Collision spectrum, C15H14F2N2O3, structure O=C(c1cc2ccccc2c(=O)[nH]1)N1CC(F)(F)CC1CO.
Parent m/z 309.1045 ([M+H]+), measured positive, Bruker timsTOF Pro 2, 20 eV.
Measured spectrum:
+++ [above 30% of base peak]: 120.062 [C5H8F2N+], 172.040 [C10H6NO2+], 190.050, 291.094 [C15H13F2N2O2+] | ++ [5-30%]: 144.044 [C9H6NO+], 309.104 [C15H15F2N2O3+]
CCS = 167.0
